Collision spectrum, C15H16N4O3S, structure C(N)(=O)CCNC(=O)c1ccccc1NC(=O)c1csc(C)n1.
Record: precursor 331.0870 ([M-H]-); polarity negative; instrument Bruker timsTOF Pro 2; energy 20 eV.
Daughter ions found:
peaks <- data.frame(mz = c(161.035, 214.062, 226.062, 232.073, 242.040, 260.050, 331.087),
  intensity = c(12, 2, 5, 8, 43, 100, 76))
Ion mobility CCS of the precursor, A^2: 175.1
